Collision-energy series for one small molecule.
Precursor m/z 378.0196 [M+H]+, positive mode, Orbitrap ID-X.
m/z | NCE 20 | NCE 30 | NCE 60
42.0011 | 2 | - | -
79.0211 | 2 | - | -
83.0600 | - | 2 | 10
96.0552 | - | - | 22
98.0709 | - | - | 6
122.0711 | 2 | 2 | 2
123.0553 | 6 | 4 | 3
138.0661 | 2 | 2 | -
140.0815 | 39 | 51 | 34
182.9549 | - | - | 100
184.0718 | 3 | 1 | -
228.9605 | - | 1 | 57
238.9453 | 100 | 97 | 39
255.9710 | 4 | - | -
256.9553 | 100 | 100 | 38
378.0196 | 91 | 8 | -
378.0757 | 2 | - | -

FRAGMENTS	182.9549 C6H4BrN2+, 140.0815 C6H10N3O+, 96.0552 C4H6N3+
FORMULA	C14H12BrN5O3
SMILES	n1oc(-c2cc(Br)cc3[nH]c(=O)[nH]c23)nc1C1CCC(=O)NC1
